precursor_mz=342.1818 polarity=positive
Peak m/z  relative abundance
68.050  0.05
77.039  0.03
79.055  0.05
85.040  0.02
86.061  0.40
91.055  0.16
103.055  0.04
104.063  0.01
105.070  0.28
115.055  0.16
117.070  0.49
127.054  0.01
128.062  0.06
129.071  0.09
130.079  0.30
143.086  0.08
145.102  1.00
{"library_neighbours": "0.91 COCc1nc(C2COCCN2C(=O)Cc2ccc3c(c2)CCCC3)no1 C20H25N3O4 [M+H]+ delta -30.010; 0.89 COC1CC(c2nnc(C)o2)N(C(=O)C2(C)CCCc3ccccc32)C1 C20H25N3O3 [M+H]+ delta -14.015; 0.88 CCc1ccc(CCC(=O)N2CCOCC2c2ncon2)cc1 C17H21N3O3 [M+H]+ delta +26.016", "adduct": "[M+H]+", "candidate_formulas": "C19H23N3O3 (+1.7 ppm), C17H25F2N3S (+2.3 ppm), C14H24ClN7O (+4.2 ppm); 40 CHNOPSFCl formulas within 10 ppm", "formula": "C19H23N3O3", "precursor_ion": "C19H24N3O3+", "diagnostic_ions": "91.055 = benzyl/tropylium", "groups": "amide; alcohol; benzene ring; pyrrolidine", "smiles": "Cc1noc(C2CC(O)CN2C(=O)Cc2ccc3c(c2)CCCC3)n1", "instrument": "Bruker timsTOF Pro 2", "collision_energy": "60 eV", "ccs": "184.0"}
